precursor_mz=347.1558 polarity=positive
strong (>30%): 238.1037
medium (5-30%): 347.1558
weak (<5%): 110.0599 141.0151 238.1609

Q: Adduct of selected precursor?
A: [M+H]+
Q: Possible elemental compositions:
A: C19H20F2N2O2 (-2.2 ppm), C13H28ClFN2O3S (-2.3 ppm), C10H23FN4O8 (-4.2 ppm), C14H23F5N2S (-4.9 ppm); 35 CHNOPSFCl formulas within 5 ppm
Q: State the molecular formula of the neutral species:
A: C19H20F2N2O2
Q: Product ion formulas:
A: 238.1037 C13H14F2NO+; 141.0151 C7H3F2O+
Q: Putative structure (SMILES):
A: Cc1cccnc1OCC1CCN(C(=O)c2c(F)cccc2F)CC1
Q: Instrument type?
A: Orbitrap ID-X
Q: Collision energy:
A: 15% (normalized)
